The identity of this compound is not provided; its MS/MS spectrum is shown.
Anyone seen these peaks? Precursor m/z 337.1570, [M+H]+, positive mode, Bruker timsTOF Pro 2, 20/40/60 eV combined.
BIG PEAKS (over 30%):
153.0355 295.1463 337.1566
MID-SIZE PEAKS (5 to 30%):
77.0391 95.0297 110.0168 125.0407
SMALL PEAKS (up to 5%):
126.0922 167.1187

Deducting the [M+H]+ adduct from the precursor gives 337.1570 - 1.0073 = 336.1497 Da.
Mass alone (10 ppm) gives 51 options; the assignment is C17H21FN2O4, error +3.5 ppm, RDBE 8.
Breaking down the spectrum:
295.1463 C15H20FN2O3+, loss of ketene (C2H2O)
153.0355 C8H6FO2+, loss of C9H16N2O2
126.0922 C7H12NO+, loss of C10H10FNO3
125.0407 C7H6FO+, loss of C10H16N2O3
110.0168 C6H3FO+, loss of C11H19N2O3
95.0297 C6H4F+, loss of C11H18N2O4
77.0391 C6H5+, loss of C11H17FN2O4; phenyl
Here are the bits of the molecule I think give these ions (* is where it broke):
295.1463 *N1CCOC2CCN(C(=O)c3cccc(OC)c3F)CC21
153.0355 *C(=O)c1cccc(OC)c1F
125.0407 *c1cccc(OC)c1F
110.0168 *Oc1cccc(*)c1F
Conclusion: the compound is C(=O)(c1cccc(OC)c1F)N1CCC2OCCN(C(C)=O)C2C1, formula C17H21FN2O4.
